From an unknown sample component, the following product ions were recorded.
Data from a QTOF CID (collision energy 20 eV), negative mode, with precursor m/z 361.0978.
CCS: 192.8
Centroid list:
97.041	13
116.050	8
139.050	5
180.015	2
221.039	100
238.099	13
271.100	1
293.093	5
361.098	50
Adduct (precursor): [M-H]-. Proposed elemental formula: C16H18N4O4S. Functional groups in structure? nitrile; sulfonamide; benzene ring; morpholine. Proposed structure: CCc1nnc(C2CN(S(=O)(=O)Cc3cccc(C#N)c3)CCO2)o1.
